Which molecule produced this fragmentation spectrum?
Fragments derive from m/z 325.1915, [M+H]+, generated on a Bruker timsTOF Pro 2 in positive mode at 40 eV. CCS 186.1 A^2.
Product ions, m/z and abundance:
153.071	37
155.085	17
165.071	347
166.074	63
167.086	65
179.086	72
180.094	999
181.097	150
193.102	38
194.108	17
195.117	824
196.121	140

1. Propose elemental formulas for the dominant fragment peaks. 195.117 C15H15+; 193.102 C15H13+; 180.094 C14H12+; 179.086 C14H11+
2. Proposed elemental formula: C20H24N2O2
3. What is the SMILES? c1cc(C)cc(C(NC(=O)N2CCC2CO)c2cccc(C)c2)c1
4. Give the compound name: N-[bis(3-methylphenyl)methyl]-2-(hydroxymethyl)azetidine-1-carboxamide
